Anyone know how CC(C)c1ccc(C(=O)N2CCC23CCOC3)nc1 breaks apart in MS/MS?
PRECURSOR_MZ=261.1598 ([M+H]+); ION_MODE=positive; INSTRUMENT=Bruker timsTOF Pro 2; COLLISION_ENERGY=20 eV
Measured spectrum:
tall [over 30%]: 261.161 [C15H21N2O2+]; 148.076 [C9H10NO+]; 120.082 [C8H10N+]; 96.082 [C6H10N+] | medium [5 to 30%]: 243.150 [C15H19N2O+]; 177.103 [C10H13N2O+]; 166.087; 165.103 [C9H13N2O+]; 138.092; 97.066 [C6H9O+]
